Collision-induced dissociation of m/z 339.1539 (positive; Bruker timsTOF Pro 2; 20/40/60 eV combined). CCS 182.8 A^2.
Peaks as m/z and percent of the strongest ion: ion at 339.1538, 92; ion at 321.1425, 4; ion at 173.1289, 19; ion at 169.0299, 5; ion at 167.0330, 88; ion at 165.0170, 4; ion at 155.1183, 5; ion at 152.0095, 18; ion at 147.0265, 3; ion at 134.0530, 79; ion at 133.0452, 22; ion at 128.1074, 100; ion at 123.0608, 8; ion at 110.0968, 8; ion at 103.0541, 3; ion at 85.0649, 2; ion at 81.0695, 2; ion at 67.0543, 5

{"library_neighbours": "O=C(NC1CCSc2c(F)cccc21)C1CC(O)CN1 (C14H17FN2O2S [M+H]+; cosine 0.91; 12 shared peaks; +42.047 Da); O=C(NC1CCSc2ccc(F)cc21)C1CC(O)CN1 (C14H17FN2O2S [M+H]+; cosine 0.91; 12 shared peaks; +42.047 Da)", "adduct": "[M+H]+", "formula": "C17H23FN2O2S", "fragments": "173.1289 C8H17N2O2+; 167.0330 C9H8FS+; 152.0095 C8H5FS+; 134.0530 C9H7F+; 133.0452 C9H6F+; 128.1074 C7H14NO+; 123.0608 C8H8F+; 110.0968 C7H12N+", "rdbe": "7", "groups": "amide, alcohol, tertiary amine, thioether, benzene ring, aryl fluoride", "smiles": "CN(CC(=O)NC1CCSc2c(F)cccc21)C1CCCC1O"}
